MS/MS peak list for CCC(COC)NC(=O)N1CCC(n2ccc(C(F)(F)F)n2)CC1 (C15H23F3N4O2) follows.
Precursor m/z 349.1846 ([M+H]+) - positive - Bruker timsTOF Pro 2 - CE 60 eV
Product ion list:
strong (>30%): 67.0544 84.0808 117.0265 137.0328
medium (5-30%): 65.0389 82.0652 127.0865 149.0325
weak (<5%): 82.0290 92.0506 101.0201 203.0800
